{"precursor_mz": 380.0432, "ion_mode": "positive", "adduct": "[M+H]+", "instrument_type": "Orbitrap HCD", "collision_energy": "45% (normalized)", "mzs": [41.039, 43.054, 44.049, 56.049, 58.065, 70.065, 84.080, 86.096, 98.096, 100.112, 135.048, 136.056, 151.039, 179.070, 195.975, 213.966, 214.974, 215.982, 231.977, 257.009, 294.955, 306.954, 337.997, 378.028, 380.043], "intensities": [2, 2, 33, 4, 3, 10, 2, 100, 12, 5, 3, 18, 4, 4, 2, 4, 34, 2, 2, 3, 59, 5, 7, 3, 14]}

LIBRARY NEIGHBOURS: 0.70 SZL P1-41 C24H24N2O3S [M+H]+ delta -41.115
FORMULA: C13H19BrFN3O2S
RDBE: 5
SMILES: C1CN(c2c(F)cc(S(N)(=O)=O)cc2Br)CCN1CCC
